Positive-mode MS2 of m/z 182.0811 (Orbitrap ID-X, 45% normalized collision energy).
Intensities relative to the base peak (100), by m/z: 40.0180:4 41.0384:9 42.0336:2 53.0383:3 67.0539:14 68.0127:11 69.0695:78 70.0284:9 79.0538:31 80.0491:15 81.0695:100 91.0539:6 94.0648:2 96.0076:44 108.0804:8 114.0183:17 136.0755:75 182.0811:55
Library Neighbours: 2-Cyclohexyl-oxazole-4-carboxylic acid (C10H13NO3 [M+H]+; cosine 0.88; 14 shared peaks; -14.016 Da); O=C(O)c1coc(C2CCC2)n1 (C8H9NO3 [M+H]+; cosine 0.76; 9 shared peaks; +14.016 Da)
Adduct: [M+H]+
Neutral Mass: 181.0739
Formula: C9H11NO3
Fragments: 136.0755 C8H10NO+; 114.0183 C4H4NO3+; 96.0076 C4H2NO2+; 80.0491 C5H6N+; 70.0284 C3H4NO+; 69.0695 C5H9+; 68.0127 C3H2NO+; 67.0539 C5H7+
Smiles: O=C(O)c1coc(C2CCCC2)n1
